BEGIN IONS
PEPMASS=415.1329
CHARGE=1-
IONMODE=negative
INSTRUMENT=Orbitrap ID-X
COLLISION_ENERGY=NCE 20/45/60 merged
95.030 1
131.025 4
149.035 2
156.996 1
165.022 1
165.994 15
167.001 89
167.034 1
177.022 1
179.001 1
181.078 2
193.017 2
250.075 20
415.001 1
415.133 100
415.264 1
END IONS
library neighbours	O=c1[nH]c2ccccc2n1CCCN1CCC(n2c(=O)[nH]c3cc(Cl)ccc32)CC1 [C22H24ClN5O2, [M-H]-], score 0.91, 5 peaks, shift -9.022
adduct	[M-H]-
candidate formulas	C15H25N6O4PS (+1.5 ppm), C21H30ClFOS2 (-2.1 ppm), C11H26Cl2N10OS (+3.1 ppm), C21H22ClFN4O2 (-3.3 ppm); 100 CHNOPSFCl formulas within 5 ppm
formula	C21H22ClFN4O2
precursor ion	C21H21ClFN4O2-
fragments	250.075 C12H13ClN3O-; 167.001 C7H4ClN2O-; 165.994 C7H3ClN2O-
smiles	O=C(NCCN1CCC(n2c(=O)[nH]c3cc(Cl)ccc32)CC1)c1ccc(F)cc1
name	Halopemide
